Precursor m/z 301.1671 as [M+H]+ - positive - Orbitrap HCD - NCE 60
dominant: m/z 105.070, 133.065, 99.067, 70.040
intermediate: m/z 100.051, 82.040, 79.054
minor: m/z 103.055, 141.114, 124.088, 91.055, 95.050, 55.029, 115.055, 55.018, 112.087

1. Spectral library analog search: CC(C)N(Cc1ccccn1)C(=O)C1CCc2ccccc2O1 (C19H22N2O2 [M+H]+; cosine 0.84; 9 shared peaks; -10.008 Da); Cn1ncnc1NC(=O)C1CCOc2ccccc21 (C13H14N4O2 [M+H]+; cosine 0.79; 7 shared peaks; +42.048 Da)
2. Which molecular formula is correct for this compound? C16H20N4O2
3. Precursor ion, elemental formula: C16H21N4O2+
4. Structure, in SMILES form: c1nnc(CNC(=O)C2CCOc3ccccc32)n1C(C)C
